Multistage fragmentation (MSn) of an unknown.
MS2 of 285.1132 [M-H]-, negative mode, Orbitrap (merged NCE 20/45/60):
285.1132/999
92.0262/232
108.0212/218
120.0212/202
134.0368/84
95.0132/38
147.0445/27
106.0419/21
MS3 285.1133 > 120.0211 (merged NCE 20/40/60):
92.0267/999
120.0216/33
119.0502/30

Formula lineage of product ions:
C17H17O4- -(C10H13O2)-> C7H4O2-
What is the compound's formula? C17H18O4
Structure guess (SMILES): c1ccc(OC)c(CCC(=O)c2ccc(O)cc2)c1OC
Substance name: Cochinchinenin A
